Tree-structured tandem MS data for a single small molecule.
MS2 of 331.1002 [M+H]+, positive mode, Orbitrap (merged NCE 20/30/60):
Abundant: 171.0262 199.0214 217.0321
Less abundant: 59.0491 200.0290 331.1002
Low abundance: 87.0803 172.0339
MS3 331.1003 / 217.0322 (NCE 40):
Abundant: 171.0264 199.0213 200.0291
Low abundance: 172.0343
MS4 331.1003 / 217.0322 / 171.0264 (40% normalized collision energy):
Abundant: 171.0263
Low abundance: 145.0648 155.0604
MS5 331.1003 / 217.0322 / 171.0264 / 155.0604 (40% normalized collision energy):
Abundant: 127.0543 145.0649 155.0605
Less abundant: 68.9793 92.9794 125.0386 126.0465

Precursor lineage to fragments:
C18H19O4S+, minus C6H10O2 gives C12H9O2S+, minus CH2O2 gives C11H7S+
formula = C18H18O4S
smiles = CCOC(=O)C(C)(C)Oc1cccc2c3ccccc3[s+]([O-])c12
